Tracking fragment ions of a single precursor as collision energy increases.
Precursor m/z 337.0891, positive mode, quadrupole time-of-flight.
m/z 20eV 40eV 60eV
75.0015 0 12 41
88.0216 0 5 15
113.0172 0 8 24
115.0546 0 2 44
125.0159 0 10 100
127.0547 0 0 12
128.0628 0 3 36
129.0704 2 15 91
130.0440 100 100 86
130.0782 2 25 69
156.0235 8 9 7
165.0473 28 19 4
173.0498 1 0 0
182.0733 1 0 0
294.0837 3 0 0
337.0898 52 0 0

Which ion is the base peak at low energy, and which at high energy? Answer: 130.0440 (C4H8N3S+) and 125.0159 (C7H6Cl+), respectively.
1. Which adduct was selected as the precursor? [M+H]+
2. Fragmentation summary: 165.0473 C10H10Cl+; 130.0782 C10H10+; 130.0440 C4H8N3S+; 129.0704 C10H9+; 128.0628 C10H8+; 127.0547 C10H7+; 125.0159 C7H6Cl+; 115.0546 C9H7+
3. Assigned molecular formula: C15H17ClN4OS
4. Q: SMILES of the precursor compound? CCc1nnc(NC(=O)NC(c2ccc(Cl)cc2)C2CC2)s1
